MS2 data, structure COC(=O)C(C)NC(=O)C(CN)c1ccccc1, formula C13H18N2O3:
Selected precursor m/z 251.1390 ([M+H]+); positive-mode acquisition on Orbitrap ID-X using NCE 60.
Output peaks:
44.0493 100
58.0649 2
91.0539 44
103.0539 10
104.0703 5
120.0804 3
